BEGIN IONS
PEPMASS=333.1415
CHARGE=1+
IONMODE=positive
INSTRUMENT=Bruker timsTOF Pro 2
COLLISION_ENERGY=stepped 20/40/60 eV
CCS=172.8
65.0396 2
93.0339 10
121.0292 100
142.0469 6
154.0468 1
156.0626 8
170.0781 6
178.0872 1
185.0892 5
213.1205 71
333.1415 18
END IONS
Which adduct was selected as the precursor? [M+H]+. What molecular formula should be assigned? C18H18F2N2O2. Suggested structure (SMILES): O=C(c1ccccc1O)N1CCCN(c2ccc(F)c(F)c2)CC1.
